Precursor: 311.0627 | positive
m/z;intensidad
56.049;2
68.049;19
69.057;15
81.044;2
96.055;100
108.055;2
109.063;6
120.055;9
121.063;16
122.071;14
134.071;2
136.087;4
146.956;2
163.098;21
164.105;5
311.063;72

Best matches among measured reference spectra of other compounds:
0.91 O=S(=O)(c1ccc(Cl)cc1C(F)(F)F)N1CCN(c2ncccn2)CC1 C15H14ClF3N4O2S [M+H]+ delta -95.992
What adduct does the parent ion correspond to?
[M+H]+
Anyone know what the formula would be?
C12H14N4O2S2
What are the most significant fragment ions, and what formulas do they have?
163.098 C8H11N4+; 122.071 C6H8N3+; 121.063 C6H7N3+; 120.055 C6H6N3+; 109.063 C5H7N3+; 96.055 C4H6N3+; 69.057 C4H7N+; 68.049 C4H6N+
Structural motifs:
sulfonamide; piperazine; thiophene; pyrimidine
Connectivity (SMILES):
O=S(=O)(c1cccs1)N1CCN(c2ncccn2)CC1
Instrument:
Orbitrap ID-X
Collision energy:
NCE 20/30/60 merged
